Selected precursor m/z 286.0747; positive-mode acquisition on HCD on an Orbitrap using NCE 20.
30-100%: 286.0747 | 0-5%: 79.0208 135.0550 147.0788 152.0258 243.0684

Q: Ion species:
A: [M+H]+
Q: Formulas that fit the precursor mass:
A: C7H14Cl2FN7 (+0.9 ppm), C12H15NO5S (+1.2 ppm), C15H12ClN3O (+1.9 ppm), C13H17ClNO2P (-3.9 ppm); 17 CHNOPSFCl formulas within 5 ppm
Q: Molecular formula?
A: C15H12ClN3O
Q: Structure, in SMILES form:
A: c1ccc(N)cc1Nc1ncc(-c2ccc(Cl)cc2)o1
Q: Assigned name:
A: SIRT7 inhibitor 97491
